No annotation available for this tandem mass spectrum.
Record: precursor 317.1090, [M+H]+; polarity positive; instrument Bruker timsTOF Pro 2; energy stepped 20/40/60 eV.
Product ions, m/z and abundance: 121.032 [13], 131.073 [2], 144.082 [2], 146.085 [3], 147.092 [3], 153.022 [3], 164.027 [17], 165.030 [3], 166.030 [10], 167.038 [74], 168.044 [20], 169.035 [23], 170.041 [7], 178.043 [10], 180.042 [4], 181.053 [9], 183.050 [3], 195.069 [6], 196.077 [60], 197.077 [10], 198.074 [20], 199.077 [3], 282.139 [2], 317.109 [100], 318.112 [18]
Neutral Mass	316.1012
Precursor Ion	C14H22ClN2O2S+
Fragments	181.053 C9H10ClN2+, 178.043 C10H9ClN+, 167.038 C8H8ClN2+, 164.027 C9H7ClN+, 121.032 C4H9O2S+
Formula	C14H21ClN2O2S
Rdbe	5
Groups	aniline nitrogen; benzene ring; aryl chloride
Smiles	C(CN1CCCN(C)c2ccc(Cl)cc21)CS(C)(=O)=O
